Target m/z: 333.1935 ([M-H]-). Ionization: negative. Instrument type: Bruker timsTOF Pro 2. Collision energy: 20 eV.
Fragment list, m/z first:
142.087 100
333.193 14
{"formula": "C17H26N4O3", "smiles": "CC1CC(C(=O)O)CN(C(=O)NCc2c(C3CCC3)cnn2C)C1", "name": "1-{[(4-cyclobutyl-1-methyl-1H-pyrazol-5-yl)methyl]carbamoyl}-5-methylpiperidine-3-carboxylic acid"}
